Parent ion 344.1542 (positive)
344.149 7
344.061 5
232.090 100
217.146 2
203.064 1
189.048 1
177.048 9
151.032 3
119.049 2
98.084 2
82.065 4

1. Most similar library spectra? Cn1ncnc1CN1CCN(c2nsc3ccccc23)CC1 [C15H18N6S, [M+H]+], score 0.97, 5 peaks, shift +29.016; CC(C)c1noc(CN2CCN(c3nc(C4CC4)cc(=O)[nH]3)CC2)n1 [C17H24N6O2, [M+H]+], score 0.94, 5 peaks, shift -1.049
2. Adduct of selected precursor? [M+H]+
3. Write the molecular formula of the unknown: C17H21N5OS
4. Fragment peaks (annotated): 232.090 C12H14N3S+, 177.048 C9H9N2S+, 82.065 C5H8N+
5. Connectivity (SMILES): c1(C(C)C)noc(CN2CCN(c3nsc4ccccc34)CC2)n1
6. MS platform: Orbitrap ID-X
7. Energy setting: NCE 30%
